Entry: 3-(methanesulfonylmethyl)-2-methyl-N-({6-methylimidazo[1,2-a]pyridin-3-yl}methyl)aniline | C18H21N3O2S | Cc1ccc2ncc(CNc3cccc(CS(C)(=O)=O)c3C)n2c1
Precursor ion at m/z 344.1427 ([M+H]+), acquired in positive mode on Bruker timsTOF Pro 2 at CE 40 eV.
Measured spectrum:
(93.058 9) (109.076 36) (133.077 16)(C8H9N2+) (145.077 84)(C9H9N2+) (146.084 100)(C9H10N2+) (157.089 72) (158.097 96) (160.087 32)(C9H10N3+)
(247.123 20)(C17H15N2+) (248.130 14)(C17H16N2+) (249.138 13)(C17H17N2+) (250.136 11) (264.150 30)(C17H18N3+) (265.156 26)(C17H19N3+)
Collision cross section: 170.7
